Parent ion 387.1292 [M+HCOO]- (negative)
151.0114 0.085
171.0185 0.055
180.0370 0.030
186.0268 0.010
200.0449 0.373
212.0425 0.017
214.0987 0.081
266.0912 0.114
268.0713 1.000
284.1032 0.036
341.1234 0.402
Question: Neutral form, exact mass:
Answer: 342.1304
Question: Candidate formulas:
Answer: C15H17F3N4O2 (+1.9 ppm), C13H14N10O2 (+2.6 ppm), C10H18ClF3N8 (+4.4 ppm); 68 CHNOPSFCl formulas within 10 ppm
Question: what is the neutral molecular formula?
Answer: C15H17F3N4O2
Question: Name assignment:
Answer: 2-{1-[3-cyano-6-(trifluoromethyl)pyridin-2-yl]-3-hydroxypiperidin-3-yl}-N-methylacetamide
Question: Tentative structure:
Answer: CNC(=O)CC1(O)CCCN(c2nc(C(F)(F)F)ccc2C#N)C1
Question: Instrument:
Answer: Bruker timsTOF Pro 2
Question: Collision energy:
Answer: 20/40/60 eV combined
Question: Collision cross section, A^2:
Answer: 181.4
